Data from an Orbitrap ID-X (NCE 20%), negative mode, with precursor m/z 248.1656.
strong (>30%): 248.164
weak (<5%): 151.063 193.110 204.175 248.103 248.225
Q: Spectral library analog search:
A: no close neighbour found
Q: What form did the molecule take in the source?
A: [M-H]-
Q: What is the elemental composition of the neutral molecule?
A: C15H23NO2
Q: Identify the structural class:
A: Organoheterocyclic compounds > Pyridines and derivatives > Methylpyridines
Q: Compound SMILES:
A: CCCCc1c(CC=C(C)C)[nH]c(O)c(C)c1=O
